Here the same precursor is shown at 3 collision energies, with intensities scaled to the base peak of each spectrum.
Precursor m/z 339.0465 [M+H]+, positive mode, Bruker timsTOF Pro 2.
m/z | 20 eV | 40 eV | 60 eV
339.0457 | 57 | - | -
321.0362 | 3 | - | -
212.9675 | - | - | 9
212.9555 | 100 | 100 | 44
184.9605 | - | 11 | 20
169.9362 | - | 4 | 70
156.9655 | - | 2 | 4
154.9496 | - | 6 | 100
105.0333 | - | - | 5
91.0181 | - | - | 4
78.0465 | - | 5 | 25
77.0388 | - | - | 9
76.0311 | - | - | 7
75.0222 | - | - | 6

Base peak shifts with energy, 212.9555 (C8H6BrO2+) first, then 154.9496 (C6H4Br+) at the top of the ramp.
Q: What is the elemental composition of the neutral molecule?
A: C13H15BrN4O2
Q: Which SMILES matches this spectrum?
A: c1nnc(CNC(=O)c2ccc(OC)c(Br)c2)n1CC
